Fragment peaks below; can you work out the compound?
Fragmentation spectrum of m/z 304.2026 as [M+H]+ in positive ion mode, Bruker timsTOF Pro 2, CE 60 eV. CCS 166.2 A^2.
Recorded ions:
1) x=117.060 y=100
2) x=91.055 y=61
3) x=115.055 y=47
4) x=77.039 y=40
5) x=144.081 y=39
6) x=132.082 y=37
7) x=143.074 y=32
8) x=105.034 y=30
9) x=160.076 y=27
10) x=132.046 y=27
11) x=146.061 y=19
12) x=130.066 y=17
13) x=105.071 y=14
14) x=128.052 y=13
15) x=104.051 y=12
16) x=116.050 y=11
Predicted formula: C17H25N3O2. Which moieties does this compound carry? amide, secondary amine, aniline nitrogen, benzene ring, piperidine, morpholine. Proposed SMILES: CNC1CCCN(C(=O)c2ccccc2N2CCOCC2)C1.
